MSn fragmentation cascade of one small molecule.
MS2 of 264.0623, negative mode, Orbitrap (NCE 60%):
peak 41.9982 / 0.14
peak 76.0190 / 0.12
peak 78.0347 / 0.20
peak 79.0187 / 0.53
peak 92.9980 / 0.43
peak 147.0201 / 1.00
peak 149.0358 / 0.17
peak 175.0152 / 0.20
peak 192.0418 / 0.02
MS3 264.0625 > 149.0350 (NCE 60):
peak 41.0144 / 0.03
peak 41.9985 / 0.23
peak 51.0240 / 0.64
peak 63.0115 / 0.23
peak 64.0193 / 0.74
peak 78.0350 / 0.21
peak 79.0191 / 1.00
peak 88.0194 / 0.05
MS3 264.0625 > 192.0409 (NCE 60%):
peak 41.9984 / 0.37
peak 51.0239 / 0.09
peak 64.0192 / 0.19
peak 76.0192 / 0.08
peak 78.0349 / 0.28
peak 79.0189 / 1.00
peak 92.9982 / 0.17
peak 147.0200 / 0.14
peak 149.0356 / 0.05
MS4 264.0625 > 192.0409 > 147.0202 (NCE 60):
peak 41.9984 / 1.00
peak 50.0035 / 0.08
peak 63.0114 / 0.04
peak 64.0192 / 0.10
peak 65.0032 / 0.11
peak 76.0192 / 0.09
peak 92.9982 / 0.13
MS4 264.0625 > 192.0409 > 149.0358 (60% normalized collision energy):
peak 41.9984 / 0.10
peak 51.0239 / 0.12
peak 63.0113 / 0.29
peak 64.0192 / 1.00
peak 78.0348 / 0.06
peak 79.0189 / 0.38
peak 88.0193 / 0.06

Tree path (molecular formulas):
C11H10N3O5- -(C4H5NO3)-> C7H5N2O2-
C11H10N3O5- -(C3H4O2)-> C8H6N3O3- -(CH3NO)-> C7H3N2O2-
C11H10N3O5- -(C3H4O2)-> C8H6N3O3- -(CHNO)-> C7H5N2O2-
{"adduct": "[M-H]-", "formula": "C11H11N3O5", "smiles": "Cc1oc2nc[nH]c(=O)c2c1C(=O)NC(C)C(=O)O"}
